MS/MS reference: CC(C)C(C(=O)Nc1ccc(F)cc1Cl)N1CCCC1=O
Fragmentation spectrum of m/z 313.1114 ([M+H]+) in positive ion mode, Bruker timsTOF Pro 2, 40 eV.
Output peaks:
70.065 61
86.060 130
98.063 68
140.109 999
168.103 45
Collision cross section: 161.9
